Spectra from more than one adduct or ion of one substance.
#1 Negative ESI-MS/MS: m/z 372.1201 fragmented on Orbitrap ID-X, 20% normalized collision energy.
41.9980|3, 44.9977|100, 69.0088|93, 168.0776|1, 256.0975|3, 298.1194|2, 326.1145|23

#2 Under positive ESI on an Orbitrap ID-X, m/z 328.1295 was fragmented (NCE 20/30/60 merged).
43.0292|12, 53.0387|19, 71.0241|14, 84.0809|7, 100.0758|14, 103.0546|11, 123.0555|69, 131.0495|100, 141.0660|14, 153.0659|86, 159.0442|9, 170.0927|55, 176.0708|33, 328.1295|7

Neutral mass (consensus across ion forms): 327.1219 from 372.1201 as [M+HCOO]-, 327.1222 from 328.1295 as [M+H]+
FORMULA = C17H17N3O4
FRAGMENTS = from the [M+HCOO]- precursor, 326.1145 C17H16N3O4-, 256.0975 C15H14NO3-, 69.0088 C2HN2O-
SMILES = O=C(Cc1coc2ccccc12)NC1(c2ncon2)CCOCC1
